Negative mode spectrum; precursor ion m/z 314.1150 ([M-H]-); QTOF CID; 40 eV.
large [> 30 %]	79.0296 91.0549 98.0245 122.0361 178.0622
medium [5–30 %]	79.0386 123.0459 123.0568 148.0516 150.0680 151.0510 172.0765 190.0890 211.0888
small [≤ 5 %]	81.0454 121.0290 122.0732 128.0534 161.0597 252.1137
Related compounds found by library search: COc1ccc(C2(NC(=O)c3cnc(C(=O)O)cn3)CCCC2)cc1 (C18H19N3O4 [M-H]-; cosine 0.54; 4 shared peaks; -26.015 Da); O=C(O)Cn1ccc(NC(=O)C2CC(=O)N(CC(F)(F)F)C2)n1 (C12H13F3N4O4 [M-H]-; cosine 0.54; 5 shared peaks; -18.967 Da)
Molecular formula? C16H17N3O4
Which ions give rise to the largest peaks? 178.0622 C8H8N3O2-, 172.0765 C11H10NO-, 150.0680 C7H8N3O-, 148.0516 C7H6N3O-, 122.0361 C5H4N3O-, 98.0245 C4H4NO2-, 91.0549 C7H7-, 79.0296 C4H3N2-
Single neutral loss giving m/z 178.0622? C8H8O2
Structure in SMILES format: CC(NC(=O)c1cnc(C(=O)O)cn1)C(O)Cc1ccccc1
